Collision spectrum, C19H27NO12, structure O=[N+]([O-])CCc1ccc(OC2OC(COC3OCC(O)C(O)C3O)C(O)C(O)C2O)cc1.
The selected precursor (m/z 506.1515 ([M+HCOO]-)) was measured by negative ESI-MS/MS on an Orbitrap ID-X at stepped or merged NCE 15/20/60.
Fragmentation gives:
strong (>30%): 59.014 [C2H3O2-] / 293.086 [C11H17O9-] | medium (5-30%): 45.993 [NO2-] / 60.009 [CH2NO2-] / 71.014 [C3H3O2-] / 89.024 [C3H5O3-] / 125.024 [C6H5O3-] / 131.035 [C5H7O4-] / 149.045 [C5H9O5-] / 166.051 [C8H8NO3-] / 191.056 [C7H11O6-] / 413.144 [C19H25O10-] / 460.144 [C19H26NO12-] | weak (<5%): 85.029 [C4H5O2-] / 101.024 [C4H5O3-] / 233.066 [C9H13O7-]
